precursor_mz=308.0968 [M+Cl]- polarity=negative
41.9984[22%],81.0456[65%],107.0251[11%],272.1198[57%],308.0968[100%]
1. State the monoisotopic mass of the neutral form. 273.1277
2. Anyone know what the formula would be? C15H16FN3O
3. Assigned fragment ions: 272.1198 C15H15FN3O-; 107.0251 C5H3N2O-; 81.0456 C4H5N2-; 41.9984 CNO-
4. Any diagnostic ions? 41.9984 = cyanate
5. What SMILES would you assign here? CC1(c2ccc(F)cc2)CC1NC(=O)Cc1ccn[nH]1
6. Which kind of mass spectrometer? Orbitrap ID-X, MSn scans merged into one pseudo-MS2
7. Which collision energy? merged NCE 15/20/40/60
